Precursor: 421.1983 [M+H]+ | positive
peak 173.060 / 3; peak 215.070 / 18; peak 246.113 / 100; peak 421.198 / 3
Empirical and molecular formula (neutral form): C22H24N6O3. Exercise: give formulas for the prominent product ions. 246.113 C14H16NO3+; 215.070 C13H11O3+; 173.060 C11H9O2+. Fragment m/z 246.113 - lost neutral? C8H9N5. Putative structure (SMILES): COc1ccc(C2C(C(=O)NCc3nnnn3-c3ccccc3)CCC(=O)N2C)cc1. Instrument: Orbitrap ID-X. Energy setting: 15% (normalized).
